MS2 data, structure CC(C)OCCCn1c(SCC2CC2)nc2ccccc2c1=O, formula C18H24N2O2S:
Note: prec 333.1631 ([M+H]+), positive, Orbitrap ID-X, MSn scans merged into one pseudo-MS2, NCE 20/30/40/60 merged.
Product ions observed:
55.0541  22 <C4H7+>
59.0490  6 <C3H7O+>
63.0228  8
90.0337  24
106.9949  5
134.0058  29
152.0164  9
162.0007  78 <C8H4NOS+>
179.0273  3 <C8H7N2OS+>
191.0272  16 <C9H7N2OS+>
219.0587  100 <C11H11N2OS+>
233.0744  9 <C12H13N2OS+>
273.1057  44 <C15H17N2OS+>
291.1165  9 <C15H19N2O2S+>
333.1632  25 <C18H25N2O2S+>
